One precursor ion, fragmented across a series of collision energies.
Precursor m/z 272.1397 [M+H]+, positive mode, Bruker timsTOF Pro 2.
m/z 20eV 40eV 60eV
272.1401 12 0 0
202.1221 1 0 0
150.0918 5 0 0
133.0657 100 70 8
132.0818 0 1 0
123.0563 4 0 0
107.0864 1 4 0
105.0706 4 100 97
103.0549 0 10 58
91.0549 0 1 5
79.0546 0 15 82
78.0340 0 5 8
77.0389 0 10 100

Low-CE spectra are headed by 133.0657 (C9H9O+); high-CE spectra are headed by 77.0389 (C6H5+).
Candidate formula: C15H17N3O2. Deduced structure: Cc1cc(C)cc(C(=O)NC(c2ncon2)C2CC2)c1.
